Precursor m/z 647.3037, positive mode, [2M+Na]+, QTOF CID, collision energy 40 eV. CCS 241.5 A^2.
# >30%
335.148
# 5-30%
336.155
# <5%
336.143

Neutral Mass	312.1586
Formula	C17H20N4O2
